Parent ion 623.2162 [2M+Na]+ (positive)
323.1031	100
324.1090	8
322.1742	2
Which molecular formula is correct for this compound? C13H20N2O4S. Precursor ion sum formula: C26H40N4NaO8S2+. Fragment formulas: 323.1031 C13H20N2NaO4S+. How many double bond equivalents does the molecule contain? 5. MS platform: Bruker timsTOF Pro 2. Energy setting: 20 eV. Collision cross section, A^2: 234.4.
